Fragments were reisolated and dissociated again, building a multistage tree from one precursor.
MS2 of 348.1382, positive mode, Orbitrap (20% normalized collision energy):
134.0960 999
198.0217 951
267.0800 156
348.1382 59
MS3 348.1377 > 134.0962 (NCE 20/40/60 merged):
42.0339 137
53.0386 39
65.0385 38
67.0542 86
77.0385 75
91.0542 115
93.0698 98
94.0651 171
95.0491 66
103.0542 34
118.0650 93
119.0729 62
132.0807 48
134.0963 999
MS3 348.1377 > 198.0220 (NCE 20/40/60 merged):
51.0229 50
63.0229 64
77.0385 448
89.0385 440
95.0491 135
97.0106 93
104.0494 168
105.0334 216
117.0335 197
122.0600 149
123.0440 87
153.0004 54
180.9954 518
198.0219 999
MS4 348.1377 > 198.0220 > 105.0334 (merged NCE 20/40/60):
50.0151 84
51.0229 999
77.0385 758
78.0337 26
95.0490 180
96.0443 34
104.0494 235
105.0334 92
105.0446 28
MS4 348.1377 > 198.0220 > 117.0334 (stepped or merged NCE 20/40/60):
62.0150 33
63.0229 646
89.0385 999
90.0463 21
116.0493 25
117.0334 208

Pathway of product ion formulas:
C17H22N3O3S+ -(C8H10N2O3S)-> C9H12N+
C17H22N3O3S+ -(C9H14N2)-> C8H8NO3S+ -(H3NO2S)-> C8H5O+
{"adduct": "[M+H]+", "formula": "C17H21N3O3S", "smiles": "Cc1c(C(=O)N2CCCC2c2cccn2C)cccc1S(N)(=O)=O"}
